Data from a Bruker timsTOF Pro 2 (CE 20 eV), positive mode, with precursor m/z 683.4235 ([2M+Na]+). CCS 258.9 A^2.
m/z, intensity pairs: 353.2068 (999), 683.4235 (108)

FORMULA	C17H26N6O
RDBE	8
